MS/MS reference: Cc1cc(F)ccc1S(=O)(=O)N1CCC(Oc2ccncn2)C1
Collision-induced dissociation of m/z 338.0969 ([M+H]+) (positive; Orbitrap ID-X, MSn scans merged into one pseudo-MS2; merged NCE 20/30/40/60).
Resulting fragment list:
42.0339 54 C2H4N+
43.0178 35 C2H3O+
57.0135 79
59.0291 70
63.0229 56
68.0493 70 C4H6N+
70.0286 284
83.0290 578
89.0384 44 C7H5+
97.0395 603 C4H5N2O+
109.0446 999 C7H6F+
125.0395 95
127.0552 59
137.0508 209
173.0068 672 C7H6FO2S+
242.0649 939 C11H13FNO2S+
338.0976 101 C15H17FN3O3S+
